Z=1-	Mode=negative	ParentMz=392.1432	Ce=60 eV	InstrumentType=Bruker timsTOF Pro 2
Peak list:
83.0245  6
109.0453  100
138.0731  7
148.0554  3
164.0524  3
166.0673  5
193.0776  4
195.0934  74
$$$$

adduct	[M+HCOO]-
fragments	195.0934 C10H12FN2O-, 166.0673 C9H9FNO-, 109.0453 C7H6F-, 83.0245 C3H3N2O-
formula	C18H19F2N3O2
smiles	Cc1cc(CNC(=O)CNC(=O)NCc2ccc(F)cc2)ccc1F
